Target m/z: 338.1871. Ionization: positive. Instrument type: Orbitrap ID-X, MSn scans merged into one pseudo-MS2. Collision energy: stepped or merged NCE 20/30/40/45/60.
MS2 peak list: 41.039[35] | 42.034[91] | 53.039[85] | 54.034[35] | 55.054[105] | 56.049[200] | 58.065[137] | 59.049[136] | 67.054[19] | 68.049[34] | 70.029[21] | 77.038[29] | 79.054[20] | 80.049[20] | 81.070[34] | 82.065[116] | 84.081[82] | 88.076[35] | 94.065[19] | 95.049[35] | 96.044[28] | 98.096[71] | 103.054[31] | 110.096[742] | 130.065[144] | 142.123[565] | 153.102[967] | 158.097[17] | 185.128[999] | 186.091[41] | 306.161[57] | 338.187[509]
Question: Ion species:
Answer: [M+H]+
Question: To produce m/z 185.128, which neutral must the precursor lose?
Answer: C8H8FNO
Question: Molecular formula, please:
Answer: C17H24FN3O3
Question: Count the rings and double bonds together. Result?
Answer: 7
Question: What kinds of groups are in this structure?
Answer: amide; methoxy; tertiary amine; benzene ring; piperidine; aryl fluoride
Question: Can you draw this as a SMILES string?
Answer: COCCN1CCC(NC(=O)C(=O)Nc2ccc(C)cc2F)CC1
